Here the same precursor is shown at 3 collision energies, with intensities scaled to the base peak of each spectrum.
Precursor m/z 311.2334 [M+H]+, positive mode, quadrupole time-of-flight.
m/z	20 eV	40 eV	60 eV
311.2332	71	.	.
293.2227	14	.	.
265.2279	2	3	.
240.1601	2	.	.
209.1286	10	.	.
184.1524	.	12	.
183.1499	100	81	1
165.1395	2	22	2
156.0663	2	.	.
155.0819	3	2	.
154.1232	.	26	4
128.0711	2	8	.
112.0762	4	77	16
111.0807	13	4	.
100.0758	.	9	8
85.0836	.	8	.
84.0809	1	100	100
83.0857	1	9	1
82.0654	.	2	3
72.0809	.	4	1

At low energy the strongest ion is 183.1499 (C10H19N2O+), but at high energy 84.0809 (C5H10N+) outgrows it.
What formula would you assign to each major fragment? 293.2227 C17H29N2O2+; 183.1499 C10H19N2O+; 165.1395 C10H17N2+; 154.1232 C9H16NO+; 112.0762 C6H10NO+; 111.0807 C7H11O+; 84.0809 C5H10N+. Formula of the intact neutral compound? C17H30N2O3. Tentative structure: CCC(C)(C)C(O)C(=O)N1CCCC(C(=O)NCC2CC2)C1.
